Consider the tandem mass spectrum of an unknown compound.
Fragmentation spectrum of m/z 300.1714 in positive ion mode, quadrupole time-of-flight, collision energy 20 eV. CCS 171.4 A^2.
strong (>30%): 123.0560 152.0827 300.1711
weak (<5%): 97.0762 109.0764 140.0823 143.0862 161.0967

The [M+H]+ assignment implies a neutral mass of 300.1714 - 1.0073 = 299.1641 Da.
At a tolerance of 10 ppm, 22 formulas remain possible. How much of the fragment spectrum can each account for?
C14H22FN3O3 -1.3 ppm, 96%
C17H21N3O2 +2.5 ppm, 100%
C12H22ClN7 +5.4 ppm, 93%
C10H18FN9O +7.7 ppm, 100%
C14H25N3O2S -8.8 ppm, 96%
Tied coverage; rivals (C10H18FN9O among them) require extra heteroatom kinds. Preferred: C17H21N3O2, +2.5 ppm, RDBE 9.
Identify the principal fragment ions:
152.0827 C7H10N3O+, loss of C10H12O
143.0862 C11H11+, loss of C6H11N3O2
123.0560 C6H7N2O+, loss of C11H15NO
Identified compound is 1,3-dimethyl-N-{[(2R,3S)-2-phenyloxolan-3-yl]methyl}-1H-pyrazole-5-carboxamide; C17H21N3O2; Cc1cc(C(=O)NCC2CCOC2c2ccccc2)n(C)n1
